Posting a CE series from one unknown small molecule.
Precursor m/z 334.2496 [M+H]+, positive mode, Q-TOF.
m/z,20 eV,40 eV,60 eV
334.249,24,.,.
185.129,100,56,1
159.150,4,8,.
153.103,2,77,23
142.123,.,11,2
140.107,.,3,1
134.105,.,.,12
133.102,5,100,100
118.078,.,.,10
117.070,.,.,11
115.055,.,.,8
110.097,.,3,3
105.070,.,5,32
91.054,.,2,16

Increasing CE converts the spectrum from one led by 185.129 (C9H17N2O2+) to one led by 133.102 (C10H13+).
Fragments: 185.129 C9H17N2O2+; 153.103 C8H13N2O+; 142.123 C8H16NO+; 133.102 C10H13+; 118.078 C9H10+; 117.070 C9H9+; 105.070 C8H9+; 91.054 C7H7+
Formula: C19H31N3O2
Smiles: COCCN1CCC(CNC(=O)NCc2c(C)cc(C)cc2C)C1
